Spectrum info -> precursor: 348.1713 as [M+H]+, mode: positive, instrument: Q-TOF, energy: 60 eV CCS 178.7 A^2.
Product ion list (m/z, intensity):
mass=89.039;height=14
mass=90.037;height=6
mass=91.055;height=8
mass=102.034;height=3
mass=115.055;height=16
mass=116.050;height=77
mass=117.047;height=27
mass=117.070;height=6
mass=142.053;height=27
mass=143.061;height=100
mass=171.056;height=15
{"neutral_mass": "347.1634", "precursor_ion": "C21H22N3O2+", "fragments": "171.056 C10H7N2O+; 143.061 C9H7N2+; 142.053 C9H6N2+; 116.050 C8H6N+; 115.055 C9H7+", "diagnostic_ions": "91.055 = benzyl/tropylium", "formula": "C21H21N3O2", "rdbe": "13", "groups": "amide; benzene ring; morpholine; pyrazole", "smiles": "O=C(c1cccc(-n2cccn2)c1)N1CCOC(Cc2ccccc2)C1", "name": "2-benzyl-4-[3-(1H-pyrazol-1-yl)benzoyl]morpholine"}
